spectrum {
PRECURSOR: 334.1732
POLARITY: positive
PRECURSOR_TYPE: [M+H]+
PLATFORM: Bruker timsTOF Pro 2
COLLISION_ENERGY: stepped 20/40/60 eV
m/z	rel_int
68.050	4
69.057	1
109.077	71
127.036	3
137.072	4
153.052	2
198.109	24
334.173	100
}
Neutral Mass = 333.1653
Precursor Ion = C18H22F2N3O+
Fragments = 198.109 C11H14F2N+, 137.072 C7H9N2O+, 68.050 C4H6N+
Formula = C18H21F2N3O
Rdbe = 9
Groups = amide, benzene ring, piperidine, pyrazole, aryl fluoride
Smiles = Cc1n[nH]c(C)c1CC(=O)N1CCC(c2cccc(F)c2F)CC1
